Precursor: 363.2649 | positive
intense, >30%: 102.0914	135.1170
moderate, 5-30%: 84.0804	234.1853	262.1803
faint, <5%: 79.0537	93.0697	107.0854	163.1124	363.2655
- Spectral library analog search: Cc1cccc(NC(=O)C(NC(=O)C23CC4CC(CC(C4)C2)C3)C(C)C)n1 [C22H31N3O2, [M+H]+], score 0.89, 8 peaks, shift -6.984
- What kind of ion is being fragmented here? [M+H]+
- Best-fit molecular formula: C21H34N2O3
- Best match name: N-[1-(4-hydroxypiperidin-1-yl)-3-methyl-1-oxobutan-2-yl]adamantane-1-carboxamide
- Resolved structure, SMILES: CC(C)C(NC(=O)C12CC3CC(CC(C3)C1)C2)C(=O)N1CCC(O)CC1
- Instrument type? Bruker timsTOF Pro 2
- Collision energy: 20/40/60 eV combined
- CCS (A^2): 193.5
